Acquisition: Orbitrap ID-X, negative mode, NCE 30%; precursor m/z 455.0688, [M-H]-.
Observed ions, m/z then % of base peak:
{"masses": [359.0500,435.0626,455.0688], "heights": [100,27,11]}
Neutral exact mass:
456.0773
Give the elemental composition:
C19H20BrF3N4O
What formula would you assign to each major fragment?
435.0626 C19H18BrF2N4O-; 359.0500 C16H16BrN4O-
Substructures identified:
amide, benzene ring, piperidine, pyrazole, trifluoromethyl, aryl bromide
Proposed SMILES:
O=C(c1cc2n(n1)C(C(F)(F)F)CC(c1ccc(Br)cc1)N2)N1CCCCC1
